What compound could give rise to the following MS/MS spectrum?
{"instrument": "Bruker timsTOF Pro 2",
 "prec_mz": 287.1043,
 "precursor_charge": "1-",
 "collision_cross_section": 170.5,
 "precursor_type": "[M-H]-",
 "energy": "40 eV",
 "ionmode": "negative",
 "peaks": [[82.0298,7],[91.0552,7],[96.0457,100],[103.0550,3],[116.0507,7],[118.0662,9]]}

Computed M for [M-H]-: 287.1043 + 1.0073 = 288.1116
formula_candidates=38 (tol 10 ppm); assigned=C15H16N2O4; error=+2.0 ppm; rdbe=9
Fragment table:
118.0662 C8H8N-, loss of C7H7NO4
116.0507 C8H6N-, loss of C7H9NO4
103.0550 C8H7-, loss of C7H8N2O4
96.0457 C5H6NO-, loss of C10H9NO3
91.0552 C7H7-, loss of C8H8N2O4
82.0298 C4H4NO-, loss of C11H11NO3
The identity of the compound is O=C(NC(Cc1ccccc1)C(=O)O)c1oc(C)nc1C, formula C15H16N2O4.
